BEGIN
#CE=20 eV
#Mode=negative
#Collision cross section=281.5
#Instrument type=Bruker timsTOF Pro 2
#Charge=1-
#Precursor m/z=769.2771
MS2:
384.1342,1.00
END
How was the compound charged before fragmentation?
[2M-H]-
Top-ranked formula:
C18H20ClN7O
Label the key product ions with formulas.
384.1342 C18H19ClN7O-
Note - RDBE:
12
